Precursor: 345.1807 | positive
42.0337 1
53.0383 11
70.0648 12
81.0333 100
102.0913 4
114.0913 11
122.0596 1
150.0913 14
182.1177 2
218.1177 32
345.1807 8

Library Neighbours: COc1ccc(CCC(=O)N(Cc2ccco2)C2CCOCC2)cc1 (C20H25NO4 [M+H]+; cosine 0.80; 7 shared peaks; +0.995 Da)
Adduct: [M+H]+
Candidate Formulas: C19H24N2O4 (-0.5 ppm), C10H26FN6O4P (-0.9 ppm), C14H25ClN6O2 (+2.0 ppm); 25 CHNOPSFCl formulas within 5 ppm
Formula: C19H24N2O4
Groups: urea, benzene ring, furan
Smiles: C1COCCC1N(Cc1ccco1)C(=O)Nc1ccccc1OCC
Instrument: Orbitrap ID-X
Collision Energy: stepped or merged NCE 15/20/60
